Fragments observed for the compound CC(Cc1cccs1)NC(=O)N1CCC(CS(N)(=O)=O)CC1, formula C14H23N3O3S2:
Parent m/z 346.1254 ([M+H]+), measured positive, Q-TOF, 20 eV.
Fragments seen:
124.0766:0.03
125.0428:0.07
179.0855:0.44
188.0385:0.04
205.0648:1.00
222.0912:0.10
248.1070:0.50
346.1253:0.37
